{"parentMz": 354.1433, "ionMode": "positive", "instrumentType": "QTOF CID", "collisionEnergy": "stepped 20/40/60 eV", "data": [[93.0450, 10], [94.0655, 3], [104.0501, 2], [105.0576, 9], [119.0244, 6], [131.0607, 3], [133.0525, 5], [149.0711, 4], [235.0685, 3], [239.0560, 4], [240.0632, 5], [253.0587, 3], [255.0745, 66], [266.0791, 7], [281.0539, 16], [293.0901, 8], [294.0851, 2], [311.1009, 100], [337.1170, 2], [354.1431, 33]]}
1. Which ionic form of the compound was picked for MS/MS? [M+H]+
2. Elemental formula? C17H18F3N3O2
3. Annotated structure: FC(F)(F)c1ccc(Oc2ccc(NC(=O)C(C)C(C)N)cn2)cc1
